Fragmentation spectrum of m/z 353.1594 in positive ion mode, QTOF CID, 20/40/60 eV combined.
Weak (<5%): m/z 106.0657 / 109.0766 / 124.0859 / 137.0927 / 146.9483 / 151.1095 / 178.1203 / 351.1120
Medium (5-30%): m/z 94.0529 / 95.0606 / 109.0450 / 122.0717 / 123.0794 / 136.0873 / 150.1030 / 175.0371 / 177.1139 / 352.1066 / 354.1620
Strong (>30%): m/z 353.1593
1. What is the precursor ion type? [M+H]+
2. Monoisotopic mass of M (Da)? 352.1511
3. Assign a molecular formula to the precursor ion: C17H20F3N4O+
4. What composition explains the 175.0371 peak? C8H6F3O+
5. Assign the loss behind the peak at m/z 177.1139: C8H7F3O
6. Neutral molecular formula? C17H19F3N4O
7. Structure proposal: Cc1nccc(N2CCN(Cc3ccccc3OC(F)(F)F)CC2)n1
